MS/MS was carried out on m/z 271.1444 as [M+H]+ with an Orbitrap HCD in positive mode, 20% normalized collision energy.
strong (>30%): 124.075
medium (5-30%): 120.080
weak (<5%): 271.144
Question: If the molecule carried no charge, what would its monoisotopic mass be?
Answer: 270.1368
Question: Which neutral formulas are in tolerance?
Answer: C16H18N2O2 (+1.1 ppm), C13H19FN2O3 (-3.1 ppm), C13H22ClF3 (+3.4 ppm), C8H22N4O4S (+3.5 ppm); 10 CHNOPSFCl formulas within 5 ppm
Question: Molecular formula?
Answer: C16H18N2O2
Question: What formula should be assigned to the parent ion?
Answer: C16H19N2O2+
Question: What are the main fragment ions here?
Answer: 124.075 C7H10NO+, 120.080 C8H10N+
Question: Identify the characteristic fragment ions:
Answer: 120.080 = phenylalanine immonium
Question: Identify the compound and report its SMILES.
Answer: Cc1ccc(C2NC(Cc3ccccc3)C(=O)N2C)o1
